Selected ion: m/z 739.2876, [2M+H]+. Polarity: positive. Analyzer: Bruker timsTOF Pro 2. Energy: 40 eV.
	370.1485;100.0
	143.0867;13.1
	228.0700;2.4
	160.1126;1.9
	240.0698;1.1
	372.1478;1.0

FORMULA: C21H23NO3S
FRAGMENTS: 370.1485 C21H24NO3S+, 143.0867 C11H11+
SMILES: CCS(=O)(=O)c1cccc(CC(=O)N2CC3CCC2c2ccccc23)c1
